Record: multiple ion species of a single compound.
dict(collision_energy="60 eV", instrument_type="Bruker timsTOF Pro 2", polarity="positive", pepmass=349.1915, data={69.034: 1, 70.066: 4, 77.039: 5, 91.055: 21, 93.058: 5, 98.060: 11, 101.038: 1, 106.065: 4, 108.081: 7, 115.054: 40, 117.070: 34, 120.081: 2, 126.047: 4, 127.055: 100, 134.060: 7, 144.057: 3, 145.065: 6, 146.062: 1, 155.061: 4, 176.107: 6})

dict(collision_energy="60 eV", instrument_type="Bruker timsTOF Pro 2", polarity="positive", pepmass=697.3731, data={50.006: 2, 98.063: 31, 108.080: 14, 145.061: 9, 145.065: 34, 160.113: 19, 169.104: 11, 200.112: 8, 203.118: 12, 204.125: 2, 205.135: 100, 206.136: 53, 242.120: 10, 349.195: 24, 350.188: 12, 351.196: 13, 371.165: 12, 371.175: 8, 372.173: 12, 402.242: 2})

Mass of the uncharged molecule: 348.1842 from 349.1915 as [M+H]+; 348.1829 from 697.3731 as [2M+H]+.
1. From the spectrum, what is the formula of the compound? C22H24N2O2
2. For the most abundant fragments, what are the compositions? from the [M+H]+ precursor, 127.055 C10H7+; 117.070 C9H9+; 115.054 C9H7+; 98.060 C5H8NO+; 91.055 C7H7+
3. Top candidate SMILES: CN(C(=O)C1CCN(C(=O)C2CC2c2ccccc2)C1)c1ccccc1
